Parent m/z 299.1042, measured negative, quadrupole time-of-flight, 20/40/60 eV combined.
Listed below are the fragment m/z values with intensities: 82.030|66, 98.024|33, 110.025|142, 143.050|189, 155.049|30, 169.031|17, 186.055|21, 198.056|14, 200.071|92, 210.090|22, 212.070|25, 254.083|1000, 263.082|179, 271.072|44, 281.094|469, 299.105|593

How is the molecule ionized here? [M-H]-
Proposed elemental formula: C16H16N2O4
Report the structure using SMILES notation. NC(=O)C1(O)CCN(C(=O)c2ccc(-c3ccccc3)o2)C1
